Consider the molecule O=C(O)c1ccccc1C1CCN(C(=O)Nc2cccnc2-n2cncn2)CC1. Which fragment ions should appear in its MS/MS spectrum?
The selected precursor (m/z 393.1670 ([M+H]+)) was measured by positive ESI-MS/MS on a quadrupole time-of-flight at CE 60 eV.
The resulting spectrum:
(91.029, 15%)
(91.054, 21%)
(105.070, 15%)
(106.041, 8%)
(115.054, 17%)
(117.069, 23%)
(127.050, 6%)
(127.054, 10%)
(128.062, 100%)
(133.052, 14%)
(134.033, 17%)
(143.086, 52%)
(153.071, 19%)
(161.047, 46%)
(171.081, 8%)
(188.056, 17%)
